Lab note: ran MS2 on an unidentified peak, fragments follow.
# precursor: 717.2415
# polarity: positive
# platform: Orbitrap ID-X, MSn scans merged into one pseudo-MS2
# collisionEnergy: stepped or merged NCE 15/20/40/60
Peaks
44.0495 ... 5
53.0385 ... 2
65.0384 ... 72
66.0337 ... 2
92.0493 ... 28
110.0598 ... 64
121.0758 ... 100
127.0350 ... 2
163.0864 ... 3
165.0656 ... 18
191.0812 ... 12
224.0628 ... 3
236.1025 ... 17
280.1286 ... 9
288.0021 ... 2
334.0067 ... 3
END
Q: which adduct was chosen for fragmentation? [M]+. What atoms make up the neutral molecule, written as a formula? C35H35F2N8O5S+. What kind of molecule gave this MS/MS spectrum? Amino acids, peptides, and analogues. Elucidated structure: CNCC(=O)OCc1cccnc1N(C)C(=O)OC(C)[n+]1cnn(CC(O)(c2cc(F)ccc2F)C(C)c2nc(-c3ccc(C#N)cc3)cs2)c1. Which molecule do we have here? Isavuconazonium.
